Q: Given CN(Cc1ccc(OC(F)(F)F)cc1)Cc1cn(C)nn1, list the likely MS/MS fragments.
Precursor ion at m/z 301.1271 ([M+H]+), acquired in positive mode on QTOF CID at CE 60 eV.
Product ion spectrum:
68.995 : 61.0
78.047 : 3.5
83.030 : 27.8
89.039 : 3.3
97.076 : 3.7
109.045 : 100.0
127.035 : 6.9
175.037 : 87.6
Collision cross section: 166.9
